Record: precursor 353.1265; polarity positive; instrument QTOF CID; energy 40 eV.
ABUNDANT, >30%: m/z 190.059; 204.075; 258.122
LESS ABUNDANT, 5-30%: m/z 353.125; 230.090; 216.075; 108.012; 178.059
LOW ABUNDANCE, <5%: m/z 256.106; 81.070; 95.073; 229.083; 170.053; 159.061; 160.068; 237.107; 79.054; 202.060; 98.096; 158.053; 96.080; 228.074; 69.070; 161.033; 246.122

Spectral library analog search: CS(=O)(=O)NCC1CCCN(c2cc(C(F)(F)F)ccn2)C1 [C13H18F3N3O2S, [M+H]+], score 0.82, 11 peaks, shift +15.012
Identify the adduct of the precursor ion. [M+H]+
Which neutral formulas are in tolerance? C13H19F3N4O2S (+3.2 ppm), C11H22ClN6O3P (+3.6 ppm), C15H17F5N2O2 (-5.1 ppm), C10H23F3N4O2S2 (-6.3 ppm), C13H25ClN4OS2 (+9.6 ppm); 88 CHNOPSFCl formulas within 10 ppm
MolecularFormula: C13H19F3N4O2S
Ion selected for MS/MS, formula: C13H20F3N4O2S+
Assigned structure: Cc1cc(C(F)(F)F)nc(N2CCC(CNS(C)(=O)=O)CC2)n1
